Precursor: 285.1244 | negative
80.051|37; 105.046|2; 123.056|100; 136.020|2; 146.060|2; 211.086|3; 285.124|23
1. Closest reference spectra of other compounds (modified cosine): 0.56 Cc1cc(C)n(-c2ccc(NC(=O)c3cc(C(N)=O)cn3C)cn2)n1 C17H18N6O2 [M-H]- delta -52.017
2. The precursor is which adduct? [M-H]-
3. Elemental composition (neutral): C16H18N2O3
4. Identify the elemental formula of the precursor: C16H17N2O3-
5. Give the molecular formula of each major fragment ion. 211.086 C13H11N2O-; 123.056 C6H7N2O-; 80.051 C5H6N-
6. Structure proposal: c1cccc(C(CC(=O)OC)NC(=O)c2c[nH]cc2C)c1
7. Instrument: Bruker timsTOF Pro 2
8. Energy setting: 20 eV
9. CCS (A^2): 173.4
